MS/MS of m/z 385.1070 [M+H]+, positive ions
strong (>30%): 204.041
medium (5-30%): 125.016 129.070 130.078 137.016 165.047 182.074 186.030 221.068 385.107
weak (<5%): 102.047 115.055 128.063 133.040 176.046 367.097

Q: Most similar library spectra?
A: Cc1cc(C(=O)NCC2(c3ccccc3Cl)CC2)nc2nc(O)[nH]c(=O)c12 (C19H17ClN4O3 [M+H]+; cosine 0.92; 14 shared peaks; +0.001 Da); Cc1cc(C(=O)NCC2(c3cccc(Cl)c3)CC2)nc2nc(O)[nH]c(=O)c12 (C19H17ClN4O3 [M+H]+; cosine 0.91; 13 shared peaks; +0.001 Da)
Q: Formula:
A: C19H17ClN4O3
Q: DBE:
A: 13
Q: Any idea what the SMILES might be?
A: Cc1cc(C(=O)NCC2(c3ccc(Cl)cc3)CC2)nc2nc(O)[nH]c(=O)c12
Q: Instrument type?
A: Bruker timsTOF Pro 2
Q: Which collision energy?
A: stepped 20/40/60 eV
Q: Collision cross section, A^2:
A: 186.4
